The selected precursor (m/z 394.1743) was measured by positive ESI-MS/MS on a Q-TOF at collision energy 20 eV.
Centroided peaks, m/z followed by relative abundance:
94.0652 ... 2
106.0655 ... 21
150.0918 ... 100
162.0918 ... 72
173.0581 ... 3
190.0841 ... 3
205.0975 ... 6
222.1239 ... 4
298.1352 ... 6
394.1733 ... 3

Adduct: [M+H]+
Formula: C20H22F3N3O2
Smiles: CCNC(=O)c1ccc(CNC(=O)NC(C)c2ccc(C(F)(F)F)cc2)cc1
Name: N-ethyl-4-[({[(1R)-1-[4-(trifluoromethyl)phenyl]ethyl]carbamoyl}amino)methyl]benzamide
